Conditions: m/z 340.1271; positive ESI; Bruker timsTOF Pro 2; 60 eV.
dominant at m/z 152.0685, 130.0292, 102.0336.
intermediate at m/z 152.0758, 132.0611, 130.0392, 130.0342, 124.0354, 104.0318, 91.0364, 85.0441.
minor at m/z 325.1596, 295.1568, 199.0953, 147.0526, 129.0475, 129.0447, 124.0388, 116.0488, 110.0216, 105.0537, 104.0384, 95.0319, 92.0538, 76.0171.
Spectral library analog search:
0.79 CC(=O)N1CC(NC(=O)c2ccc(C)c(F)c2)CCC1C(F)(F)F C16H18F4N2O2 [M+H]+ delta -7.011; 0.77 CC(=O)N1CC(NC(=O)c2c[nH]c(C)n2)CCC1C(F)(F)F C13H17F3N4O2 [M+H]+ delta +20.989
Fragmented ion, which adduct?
[M+H]+
How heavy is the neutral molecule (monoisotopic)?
339.1195
Formula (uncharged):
C16H16F3N3O2
Key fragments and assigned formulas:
152.0685 C6H9F3N+; 130.0292 C8H4NO+; 124.0354 C4H5F3N+; 104.0318 C4H4F2N+; 102.0336 C7H4N+
Proposed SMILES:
CC(=O)N1CC(NC(=O)c2cccc(C#N)c2)CCC1C(F)(F)F
